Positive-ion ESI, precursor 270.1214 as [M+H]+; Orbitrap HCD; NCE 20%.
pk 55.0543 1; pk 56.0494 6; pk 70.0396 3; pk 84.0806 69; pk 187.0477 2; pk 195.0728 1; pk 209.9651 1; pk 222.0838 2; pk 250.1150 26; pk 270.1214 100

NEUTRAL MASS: 269.1140
FORMULA: C13H14F3N3
FRAGMENTS: 250.1150 C13H14F2N3+; 84.0806 C5H10N+; 56.0494 C3H6N+
NEUTRAL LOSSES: FH (hydrogen fluoride) to 250.1150
SMILES: FC(F)(F)c1nc2ccccc2n1C1CCNCC1
